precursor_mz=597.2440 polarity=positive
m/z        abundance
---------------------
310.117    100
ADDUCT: [2M+Na]+
FORMULA: C15H17N3O3
FRAGMENTS: 310.117 C15H17N3NaO3+
INSTRUMENT: Bruker timsTOF Pro 2
COLLISION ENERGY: 20 eV
CCS: 229.0
